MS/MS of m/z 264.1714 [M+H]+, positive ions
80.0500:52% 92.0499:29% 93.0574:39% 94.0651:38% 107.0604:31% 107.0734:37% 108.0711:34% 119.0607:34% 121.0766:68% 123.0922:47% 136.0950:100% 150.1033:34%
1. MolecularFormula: C14H21N3O2
2. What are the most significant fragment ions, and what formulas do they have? 123.0922 C7H11N2+; 121.0766 C7H9N2+; 94.0651 C6H8N+; 93.0574 C6H7N+; 80.0500 C5H6N+
3. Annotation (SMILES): CN(C)c1cc(CNC(=O)C2CCOCC2)ccn1
4. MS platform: Bruker timsTOF Pro 2
5. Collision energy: 60 eV
6. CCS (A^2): 166.9
